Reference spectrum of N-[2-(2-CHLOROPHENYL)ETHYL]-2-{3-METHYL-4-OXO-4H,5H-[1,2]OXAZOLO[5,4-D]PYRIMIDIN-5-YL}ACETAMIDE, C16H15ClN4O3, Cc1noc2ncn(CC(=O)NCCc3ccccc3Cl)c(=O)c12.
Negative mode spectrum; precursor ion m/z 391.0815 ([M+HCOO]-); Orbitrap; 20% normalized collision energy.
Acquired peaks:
- major: 345.076 [C16H14ClN4O3-]
- moderate: 207.052 [C8H7N4O3-] / 164.046 [C7H6N3O2-]
- minor: 149.023 / 44.998
